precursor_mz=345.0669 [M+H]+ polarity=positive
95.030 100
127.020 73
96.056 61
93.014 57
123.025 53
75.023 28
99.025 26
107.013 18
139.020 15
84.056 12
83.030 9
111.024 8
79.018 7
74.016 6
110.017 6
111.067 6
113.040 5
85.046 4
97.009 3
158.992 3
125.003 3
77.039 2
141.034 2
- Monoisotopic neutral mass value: 344.0591
- Best-fit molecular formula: C12H13FN4O5S
- Which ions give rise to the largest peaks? 139.020 C7H4FO2+, 123.025 C7H4FO+, 95.030 C6H4F+, 93.014 C6H2F+, 75.023 C6H3+
- Which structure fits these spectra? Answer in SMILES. Cn1ncnc1CNS(=O)(=O)c1ccc(OCC(=O)O)c(F)c1
- MS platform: Bruker timsTOF Pro 2
- Which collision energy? 60 eV
- CCS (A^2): 177.2
